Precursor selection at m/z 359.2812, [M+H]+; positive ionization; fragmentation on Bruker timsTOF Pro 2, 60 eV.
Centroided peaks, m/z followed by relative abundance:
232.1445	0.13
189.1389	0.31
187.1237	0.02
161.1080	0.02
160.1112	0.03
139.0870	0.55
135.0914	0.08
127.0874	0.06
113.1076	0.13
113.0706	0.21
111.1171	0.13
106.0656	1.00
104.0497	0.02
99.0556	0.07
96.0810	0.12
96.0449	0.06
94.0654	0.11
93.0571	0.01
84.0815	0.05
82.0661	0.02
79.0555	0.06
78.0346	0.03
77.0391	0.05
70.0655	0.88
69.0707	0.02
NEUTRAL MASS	358.2733
PRECURSOR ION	C21H35N4O+
FRAGMENTS	232.1445 C13H18N3O+; 189.1389 C12H17N2+; 139.0870 C7H11N2O+; 113.1076 C6H13N2+; 113.0706 C5H9N2O+; 111.1171 C8H15+; 106.0656 C7H8N+; 70.0655 C4H8N+
FORMULA	C21H34N4O
RDBE	7
GROUPS	tertiary amine, urea, pyridine, piperidine
SMILES	CC1CCCC(C)C1NC(=O)NC1CCN(CCc2ccncc2)CC1
